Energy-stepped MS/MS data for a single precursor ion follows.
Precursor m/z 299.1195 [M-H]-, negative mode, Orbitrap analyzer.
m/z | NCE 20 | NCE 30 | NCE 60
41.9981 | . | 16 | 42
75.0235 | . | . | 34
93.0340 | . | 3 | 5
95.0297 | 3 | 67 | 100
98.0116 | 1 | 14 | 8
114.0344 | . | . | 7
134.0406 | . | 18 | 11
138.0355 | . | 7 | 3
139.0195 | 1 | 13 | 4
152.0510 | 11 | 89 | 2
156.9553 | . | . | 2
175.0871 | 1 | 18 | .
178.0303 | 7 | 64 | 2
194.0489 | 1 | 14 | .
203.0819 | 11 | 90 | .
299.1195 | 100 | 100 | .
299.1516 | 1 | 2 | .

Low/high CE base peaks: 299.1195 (C17H16FN2O2-) / 95.0297 (C6H4F-).
Fragmentation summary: 203.0819 C11H11N2O2-; 175.0871 C10H11N2O-; 134.0406 C8H5FN-; 98.0116 C3H2N2O2-; 95.0297 C6H4F-; 75.0235 C6H3-; 41.9981 CNO-
Anyone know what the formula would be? C17H17FN2O2
Q: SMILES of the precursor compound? CC(NC(=O)CNC(=O)c1cccc(F)c1)c1ccccc1
